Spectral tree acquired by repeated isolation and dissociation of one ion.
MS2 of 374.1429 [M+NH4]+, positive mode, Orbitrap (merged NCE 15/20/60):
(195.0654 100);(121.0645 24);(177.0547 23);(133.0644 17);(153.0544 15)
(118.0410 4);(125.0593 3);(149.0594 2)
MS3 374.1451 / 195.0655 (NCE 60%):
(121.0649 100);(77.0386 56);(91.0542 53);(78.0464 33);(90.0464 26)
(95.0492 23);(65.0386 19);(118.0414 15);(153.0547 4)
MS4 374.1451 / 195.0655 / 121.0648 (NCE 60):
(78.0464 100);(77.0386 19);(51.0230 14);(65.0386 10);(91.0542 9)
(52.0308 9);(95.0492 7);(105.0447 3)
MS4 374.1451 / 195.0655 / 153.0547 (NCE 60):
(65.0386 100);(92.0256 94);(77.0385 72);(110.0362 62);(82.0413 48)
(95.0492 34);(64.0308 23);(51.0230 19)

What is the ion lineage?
C16H24NO9+, minus C6H13NO5 gives C10H11O4+, minus C2H2O3 gives C8H9O+
C16H24NO9+, minus C6H13NO5 gives C10H11O4+, minus C2H2O gives C8H9O3+
{"formula": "C16H20O9", "smiles": "COc1ccc(C=CC(=O)O)c(OC2OC(CO)C(O)C(O)C2O)c1", "main_family": "Asteraceae"}
